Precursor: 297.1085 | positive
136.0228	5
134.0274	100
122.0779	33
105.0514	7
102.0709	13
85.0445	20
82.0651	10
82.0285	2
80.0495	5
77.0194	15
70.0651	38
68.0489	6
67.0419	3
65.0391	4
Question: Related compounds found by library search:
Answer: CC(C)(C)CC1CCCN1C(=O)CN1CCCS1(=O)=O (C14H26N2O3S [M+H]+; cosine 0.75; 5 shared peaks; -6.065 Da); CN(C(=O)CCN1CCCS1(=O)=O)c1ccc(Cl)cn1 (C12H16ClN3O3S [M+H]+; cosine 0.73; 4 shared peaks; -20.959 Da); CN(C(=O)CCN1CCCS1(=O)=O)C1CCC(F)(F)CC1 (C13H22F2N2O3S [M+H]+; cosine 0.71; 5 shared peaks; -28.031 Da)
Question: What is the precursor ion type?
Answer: [M+H]+
Question: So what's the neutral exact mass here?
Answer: 296.1006
Question: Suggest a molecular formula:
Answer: C11H18F2N2O3S
Question: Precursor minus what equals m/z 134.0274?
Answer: C7H11F2NO
Question: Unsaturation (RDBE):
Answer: 3
Question: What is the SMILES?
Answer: O=C(CCN1CCCS1(=O)=O)N1CC(CC(F)F)C1
Question: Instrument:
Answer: Bruker timsTOF Pro 2
Question: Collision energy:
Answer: 60 eV
Question: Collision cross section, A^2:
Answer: 162.1
